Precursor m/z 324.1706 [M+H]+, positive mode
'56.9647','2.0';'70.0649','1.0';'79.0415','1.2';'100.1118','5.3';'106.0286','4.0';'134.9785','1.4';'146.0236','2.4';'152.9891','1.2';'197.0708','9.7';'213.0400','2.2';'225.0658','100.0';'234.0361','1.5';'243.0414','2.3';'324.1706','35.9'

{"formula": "C19H21N3O2", "precursor_ion": "C19H22N3O2+", "fragments": "225.0658 C13H9N2O2+; 197.0708 C12H9N2O+; 100.1118 C6H14N+", "smiles": "O=C(Nc1ccccc1C(=O)NC1CCCCC1)c1ccncc1", "instrument": "Orbitrap ID-X", "collision_energy": "merged NCE 20/30/60"}
